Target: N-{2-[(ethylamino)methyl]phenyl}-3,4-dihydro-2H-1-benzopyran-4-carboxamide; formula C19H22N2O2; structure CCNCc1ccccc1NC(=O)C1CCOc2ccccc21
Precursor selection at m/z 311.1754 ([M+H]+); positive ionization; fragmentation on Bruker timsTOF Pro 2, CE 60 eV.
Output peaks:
**low abundance** 91.0545	165.0700
**less abundant** 77.0385	79.0543	103.0546	115.0545	131.0498
**abundant** 105.0703	106.0671	133.0653
CCS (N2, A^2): 174.4
